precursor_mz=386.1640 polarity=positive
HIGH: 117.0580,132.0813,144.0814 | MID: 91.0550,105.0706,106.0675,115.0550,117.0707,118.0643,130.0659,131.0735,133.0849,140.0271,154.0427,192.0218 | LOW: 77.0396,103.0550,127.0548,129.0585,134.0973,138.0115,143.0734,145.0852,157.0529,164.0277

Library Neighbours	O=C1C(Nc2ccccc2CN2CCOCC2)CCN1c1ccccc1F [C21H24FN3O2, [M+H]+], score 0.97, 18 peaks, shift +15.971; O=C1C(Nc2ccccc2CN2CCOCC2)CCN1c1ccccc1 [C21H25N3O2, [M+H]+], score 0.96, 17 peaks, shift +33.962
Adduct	[M+H]+
Formula	C21H24ClN3O2
Diagnostic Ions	91.0550 = benzyl/tropylium
Smiles	C(c1ccccc1NC1CCN(c2ccc(Cl)cc2)C1=O)N1CCOCC1
Instrument	Bruker timsTOF Pro 2
Collision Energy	60 eV
Ccs	190.3
